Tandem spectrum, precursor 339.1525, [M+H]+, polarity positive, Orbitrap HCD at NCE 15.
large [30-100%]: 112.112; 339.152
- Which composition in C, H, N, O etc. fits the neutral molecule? C20H22N2OS
- What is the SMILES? CC1CCN(CC(=O)N2c3ccccc3Sc3ccccc32)CC1
